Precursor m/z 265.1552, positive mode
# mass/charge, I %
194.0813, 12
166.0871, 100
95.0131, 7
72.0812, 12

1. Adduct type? [M+H]+
2. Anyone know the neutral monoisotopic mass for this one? 264.1474
3. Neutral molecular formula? C14H20N2O3
4. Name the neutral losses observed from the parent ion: C4H9N (pyrrolidine) to 194.0813
5. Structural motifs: amide; pyrrolidine; furan
6. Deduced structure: CC(C)C(NC(=O)c1ccco1)C(=O)N1CCCC1
7. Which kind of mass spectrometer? Bruker timsTOF Pro 2
8. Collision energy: 20 eV
9. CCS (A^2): 158.4
